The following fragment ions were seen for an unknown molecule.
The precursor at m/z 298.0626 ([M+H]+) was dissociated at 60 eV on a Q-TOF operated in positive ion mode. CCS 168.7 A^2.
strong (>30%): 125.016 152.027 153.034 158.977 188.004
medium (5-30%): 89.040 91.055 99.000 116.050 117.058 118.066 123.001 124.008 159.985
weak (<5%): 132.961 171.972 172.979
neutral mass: 297.0548
diagnostic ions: 125.016 = chlorobenzyl
formula: C12H13Cl2N5
smiles: Cc1c(Cl)cc(NCc2nnnn2C2CC2)cc1Cl
